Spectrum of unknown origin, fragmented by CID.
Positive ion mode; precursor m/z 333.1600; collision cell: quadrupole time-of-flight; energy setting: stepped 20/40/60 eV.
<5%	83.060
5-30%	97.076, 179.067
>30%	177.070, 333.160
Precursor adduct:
[M+H]+
What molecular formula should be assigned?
C13H24N4O4S
Which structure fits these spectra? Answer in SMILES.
N1(CC(=O)NC2CCCCNC2=O)CCN(S(C)(=O)=O)CC1
